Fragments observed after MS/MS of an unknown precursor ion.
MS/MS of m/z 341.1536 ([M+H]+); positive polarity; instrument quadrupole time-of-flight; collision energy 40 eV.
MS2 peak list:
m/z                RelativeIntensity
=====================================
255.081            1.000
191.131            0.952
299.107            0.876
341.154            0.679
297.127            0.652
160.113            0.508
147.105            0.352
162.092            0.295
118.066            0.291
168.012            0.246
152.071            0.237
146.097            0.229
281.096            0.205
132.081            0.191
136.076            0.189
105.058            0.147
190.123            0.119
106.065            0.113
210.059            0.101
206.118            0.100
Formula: C16H24N2O4S
Smiles: CCC1CN(c2ccc(S(=O)(=O)N3CCOCC3)cc2)CCO1
Name: 2-ethyl-4-[4-(morpholine-4-sulfonyl)phenyl]morpholine
